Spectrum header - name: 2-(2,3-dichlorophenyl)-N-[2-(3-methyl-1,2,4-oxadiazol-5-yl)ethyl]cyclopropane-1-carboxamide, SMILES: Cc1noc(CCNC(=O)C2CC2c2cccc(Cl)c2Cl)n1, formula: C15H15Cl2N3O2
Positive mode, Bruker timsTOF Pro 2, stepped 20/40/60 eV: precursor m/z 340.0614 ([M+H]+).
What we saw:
{99.0560, 3} = C4H7N2O+, {111.0559, 14} = C5H7N2O+, {115.0547, 33} = C9H7+, {128.0825, 4} = C5H10N3O+, {143.0496, 4} = C10H7O+, {149.0157, 7} = C9H6Cl+, {150.0230, 7} = C9H7Cl+, {158.9765, 3} = C7H5Cl2+, {177.0104, 2} = C10H6ClO+, {178.0184, 100}, {212.9872, 28} = C10H7Cl2O+, {230.0140, 23} = C10H10Cl2NO+, {340.0622, 7} = C15H16Cl2N3O2+
